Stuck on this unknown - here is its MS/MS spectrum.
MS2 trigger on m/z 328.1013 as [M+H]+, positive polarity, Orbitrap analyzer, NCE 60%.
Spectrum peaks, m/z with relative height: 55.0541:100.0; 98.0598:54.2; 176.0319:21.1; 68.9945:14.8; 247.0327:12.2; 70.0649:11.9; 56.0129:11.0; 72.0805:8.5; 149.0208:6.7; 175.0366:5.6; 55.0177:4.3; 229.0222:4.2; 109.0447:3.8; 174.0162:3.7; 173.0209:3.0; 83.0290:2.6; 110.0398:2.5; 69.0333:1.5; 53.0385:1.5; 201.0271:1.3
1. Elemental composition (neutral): C13H12F3N5O2
2. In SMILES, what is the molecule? O=C(c1nnn(-c2ccc(OC(F)(F)F)cc2)n1)N1CCCC1
